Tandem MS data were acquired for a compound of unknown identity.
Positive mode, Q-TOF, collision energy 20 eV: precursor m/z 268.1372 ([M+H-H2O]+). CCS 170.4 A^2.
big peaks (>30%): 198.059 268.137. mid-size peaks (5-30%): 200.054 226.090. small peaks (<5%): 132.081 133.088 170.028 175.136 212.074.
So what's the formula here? C14H23NO3S
SMILES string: CCS(=O)(=O)c1ccc(NCC(C)(O)C(C)C)cc1
